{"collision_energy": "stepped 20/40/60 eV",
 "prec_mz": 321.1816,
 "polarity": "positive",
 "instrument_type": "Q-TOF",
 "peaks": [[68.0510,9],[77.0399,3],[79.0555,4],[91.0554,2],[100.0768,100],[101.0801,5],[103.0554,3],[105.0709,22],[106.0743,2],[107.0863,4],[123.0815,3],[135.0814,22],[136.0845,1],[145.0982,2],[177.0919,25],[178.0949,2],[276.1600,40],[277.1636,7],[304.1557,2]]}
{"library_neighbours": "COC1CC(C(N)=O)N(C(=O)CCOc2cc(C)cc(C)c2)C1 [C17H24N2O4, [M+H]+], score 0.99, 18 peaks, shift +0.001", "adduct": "[M+H]+", "formula": "C17H24N2O4", "precursor_ion": "C17H25N2O4+", "fragments": "276.1600 C16H22NO3+, 177.0919 C11H13O2+, 135.0814 C9H11O+, 105.0709 C8H9+, 100.0768 C5H10NO+", "neutral_losses": "CH3NO (formamide (or NH3 + CO)) to 276.1600", "diagnostic_ions": "77.0399 = phenyl", "rdbe": "7", "smiles": "COC1CC(C(N)=O)N(C(=O)CCOc2ccc(C)c(C)c2)C1"}
